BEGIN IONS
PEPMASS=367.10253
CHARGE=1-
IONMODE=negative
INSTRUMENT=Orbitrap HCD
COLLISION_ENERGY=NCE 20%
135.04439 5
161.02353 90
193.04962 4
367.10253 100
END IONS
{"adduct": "[M-H]-", "formula": "C17H20O9", "fragments": "193.04962 C10H9O4-; 161.02353 C9H5O3-; 135.04439 C8H7O2-", "class": "Organic oxygen compounds > Organooxygen compounds > Alcohols and polyols", "smiles": "COC(=O)C1(O)CC(O)C(O)C(OC(=O)C=Cc2ccc(O)c(O)c2)C1"}
